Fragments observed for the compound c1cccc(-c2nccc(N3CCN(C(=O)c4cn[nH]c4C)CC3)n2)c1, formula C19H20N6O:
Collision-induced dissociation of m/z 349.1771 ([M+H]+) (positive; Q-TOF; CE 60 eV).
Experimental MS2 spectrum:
[109.0401,100] "C5H5N2O+" / [198.1030,15] "C12H12N3+" / [155.0609,9] "C10H7N2+" / [178.0982,8] "C9H12N3O+" / [104.0500,6] / [172.0879,5] "C10H10N3+" / [95.0610,5] "C5H7N2+" / [171.0899,5] / [156.0680,5] "C10H8N2+" / [170.0842,4] / [184.0875,4] "C11H10N3+" / [157.0760,3] "C10H9N2+" / [82.0293,3] "C4H4NO+" / [69.0454,2] "C3H5N2+"
CCS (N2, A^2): 191.4
